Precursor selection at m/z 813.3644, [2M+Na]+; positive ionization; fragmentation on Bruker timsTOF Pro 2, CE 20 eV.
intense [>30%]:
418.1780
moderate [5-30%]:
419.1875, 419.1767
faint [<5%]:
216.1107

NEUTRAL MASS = 395.1879
FORMULA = C19H29N3O4S
SMILES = CCc1nc(S(=O)(=O)N2CC(C(=O)O)C(C3CCCC3)C2)cn1CC1CC1
